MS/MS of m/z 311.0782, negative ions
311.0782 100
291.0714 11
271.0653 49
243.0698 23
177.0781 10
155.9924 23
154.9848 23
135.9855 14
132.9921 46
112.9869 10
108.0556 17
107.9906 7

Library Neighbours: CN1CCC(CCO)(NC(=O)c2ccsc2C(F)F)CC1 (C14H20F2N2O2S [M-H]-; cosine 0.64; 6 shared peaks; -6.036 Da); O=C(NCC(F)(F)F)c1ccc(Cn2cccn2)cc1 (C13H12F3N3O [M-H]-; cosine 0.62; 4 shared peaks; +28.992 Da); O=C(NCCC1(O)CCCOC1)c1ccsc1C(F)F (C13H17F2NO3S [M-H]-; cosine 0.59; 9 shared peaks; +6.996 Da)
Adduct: [M-H]-
Neutral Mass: 312.0856
Formula: C13H14F2N4OS
Smiles: FC(F)c1sccc1C(=O)NC1CCc2nc(C)nn2C1
Instrument: Bruker timsTOF Pro 2
Collision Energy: 20 eV
Ccs: 183.3
